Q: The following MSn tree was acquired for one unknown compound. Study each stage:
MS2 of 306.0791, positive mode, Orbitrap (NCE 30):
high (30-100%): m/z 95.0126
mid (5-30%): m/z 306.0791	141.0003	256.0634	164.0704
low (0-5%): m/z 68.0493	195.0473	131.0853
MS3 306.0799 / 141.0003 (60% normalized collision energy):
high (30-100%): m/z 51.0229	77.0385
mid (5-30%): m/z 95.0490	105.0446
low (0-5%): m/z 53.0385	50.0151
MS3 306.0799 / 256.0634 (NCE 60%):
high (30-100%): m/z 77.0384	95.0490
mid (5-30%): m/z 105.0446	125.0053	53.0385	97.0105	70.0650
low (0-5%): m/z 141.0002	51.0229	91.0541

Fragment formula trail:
C15H16NO4S+, minus C9H11NO2 gives C6H5O2S+
C15H16NO4S+, minus C4H2 gives C11H14NO4S+
1. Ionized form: [M+H]+
2. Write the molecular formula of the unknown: C15H15NO4S
3. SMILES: O=C(c1ccco1)N1CCC(S(=O)(=O)c2ccccc2)C1
